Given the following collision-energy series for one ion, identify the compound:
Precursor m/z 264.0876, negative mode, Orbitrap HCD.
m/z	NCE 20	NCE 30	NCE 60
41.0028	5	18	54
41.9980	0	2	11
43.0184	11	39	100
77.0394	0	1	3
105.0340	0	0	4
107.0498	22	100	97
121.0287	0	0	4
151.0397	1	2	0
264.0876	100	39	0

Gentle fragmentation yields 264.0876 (C13H14NO5-) as the main ion, while stronger fragmentation makes 43.0184 (C2H3O-) the main ion.
{"adduct": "[M-H]-", "fragments": "107.0498 C7H7O-, 43.0184 C2H3O-, 41.9980 CNO-, 41.0028 C2HO-", "formula": "C13H15NO5", "smiles": "O=C(O)C1CN(C(=O)OCc2ccccc2)CCO1"}
